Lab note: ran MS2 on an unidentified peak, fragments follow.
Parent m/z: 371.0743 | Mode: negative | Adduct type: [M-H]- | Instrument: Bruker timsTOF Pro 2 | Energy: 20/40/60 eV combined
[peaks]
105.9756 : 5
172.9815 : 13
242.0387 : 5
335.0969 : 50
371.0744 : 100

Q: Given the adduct [M-H]-, what is the neutral mass? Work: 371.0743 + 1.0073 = 372.0816 Da.
Elemental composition C18H17ClN4OS (+1.1 ppm, RDBE 12), picked from 159 formulas within 10 ppm.
Fragment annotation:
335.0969 C18H15N4OS-, loss of hydrogen chloride (ClH)
242.0387 C12H8N3OS-, loss of C6H8ClN
172.9815 C8HN2OS-, loss of C10H15ClN2
Portions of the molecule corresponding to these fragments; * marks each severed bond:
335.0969 *c1ccc(-c2n[nH]cc2C(=O)N2CCC(Nc3ccccc3)C2)s1
242.0387 *c1ccc(-c2n[nH]cc2C(=O)N2CCC(*)C2)s1
172.9815 *C(=O)c1c[nH]nc1-c1ccc(*)s1
Verdict: O=C(c1c[nH]nc1-c1ccc(Cl)s1)N1CCC(Nc2ccccc2)C1 (formula C18H17ClN4OS).
